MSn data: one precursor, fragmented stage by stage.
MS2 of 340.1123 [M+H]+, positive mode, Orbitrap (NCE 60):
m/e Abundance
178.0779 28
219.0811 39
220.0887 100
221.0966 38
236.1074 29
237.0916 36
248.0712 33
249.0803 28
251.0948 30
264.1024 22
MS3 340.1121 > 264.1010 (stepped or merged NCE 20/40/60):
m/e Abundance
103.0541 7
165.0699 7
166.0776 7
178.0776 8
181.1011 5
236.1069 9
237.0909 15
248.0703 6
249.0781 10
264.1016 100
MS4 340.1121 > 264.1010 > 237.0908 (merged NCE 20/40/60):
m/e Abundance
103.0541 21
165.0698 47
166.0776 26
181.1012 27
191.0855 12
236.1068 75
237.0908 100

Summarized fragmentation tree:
C18H18N3O2S+ -(CH4N2S)-> C17H14NO2+ -(CHN)-> C16H13O2+
1. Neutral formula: C18H17N3O2S
2. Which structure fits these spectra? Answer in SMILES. COc1cc2c(-c3ccccc3)c(C)oc2cc1C=NNC(N)=S
